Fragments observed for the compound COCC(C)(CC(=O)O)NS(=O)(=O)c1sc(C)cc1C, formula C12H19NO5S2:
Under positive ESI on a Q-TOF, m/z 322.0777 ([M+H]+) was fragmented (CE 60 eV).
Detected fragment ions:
65.039|12 (C5H5+);
67.055|33 (C5H7+);
70.066|5 (C4H8N+);
70.996|32;
71.050|19 (C4H7O+);
77.039|74;
78.047|43;
81.034|10 (C5H5O+);
85.011|14;
85.065|28 (C5H9O+);
88.077|46 (C4H10NO+);
97.011|18 (C5H5S+);
98.019|12 (C5H6S+);
99.027|100 (C5H7S+);
99.045|15 (C5H7O2+);
111.027|92 (C6H7S+);
113.042|4 (C6H9S+);
113.061|11 (C6H9O2+);
127.022|53;
174.988|5 (C6H7O2S2+)
Ion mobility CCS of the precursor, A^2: 165.0
